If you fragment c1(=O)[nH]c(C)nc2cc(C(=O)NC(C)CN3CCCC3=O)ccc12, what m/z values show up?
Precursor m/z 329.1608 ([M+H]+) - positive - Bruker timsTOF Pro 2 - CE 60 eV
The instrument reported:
large (30-100%): 118.029 | medium (5-30%): 90.035, 125.108, 126.092, 159.056, 187.054 | small (0-5%): 98.097, 131.061
Ion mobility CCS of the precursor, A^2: 182.4
